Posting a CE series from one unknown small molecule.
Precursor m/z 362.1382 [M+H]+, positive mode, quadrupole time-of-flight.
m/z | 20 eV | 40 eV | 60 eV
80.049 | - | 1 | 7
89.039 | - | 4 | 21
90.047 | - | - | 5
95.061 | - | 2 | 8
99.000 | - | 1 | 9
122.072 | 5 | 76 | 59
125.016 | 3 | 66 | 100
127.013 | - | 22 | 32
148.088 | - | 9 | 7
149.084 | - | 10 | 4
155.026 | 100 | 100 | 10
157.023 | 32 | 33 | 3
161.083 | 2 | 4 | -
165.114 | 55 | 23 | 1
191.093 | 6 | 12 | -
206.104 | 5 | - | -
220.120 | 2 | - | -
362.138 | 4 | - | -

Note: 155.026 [C8H8ClO+] is the top peak at low CE, replaced by 125.016 [C7H6Cl+] once the energy is high.
{"formula": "C17H20ClN5O2", "smiles": "COc1cc(Cl)ccc1CNC(=O)N1CCN(c2ncccn2)CC1", "name": "N-[(4-chloro-2-methoxyphenyl)methyl]-4-(pyrimidin-2-yl)piperazine-1-carboxamide"}
